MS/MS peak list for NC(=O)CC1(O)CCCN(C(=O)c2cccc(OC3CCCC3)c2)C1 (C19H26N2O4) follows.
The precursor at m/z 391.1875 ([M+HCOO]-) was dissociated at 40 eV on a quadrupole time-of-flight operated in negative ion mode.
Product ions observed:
mz_values = [216.066, 217.074, 218.082, 286.147];
intensity_values = [16, 16, 30, 100];
